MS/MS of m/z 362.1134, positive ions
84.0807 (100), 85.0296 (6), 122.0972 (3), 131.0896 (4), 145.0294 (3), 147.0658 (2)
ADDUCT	[M+Na]+
NEUTRAL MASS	339.1253
FORMULA	C15H21N3O4S
RDBE	7
SMILES	CCC(=O)N1CCCCC1C(=O)Nc1nc(CC(=O)OC)cs1
NAME	methyl 2-[2-(1-propanoylpiperidine-2-amido)-1,3-thiazol-4-yl]acetate
INSTRUMENT	Bruker timsTOF Pro 2
COLLISION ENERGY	60 eV
CCS	180.8
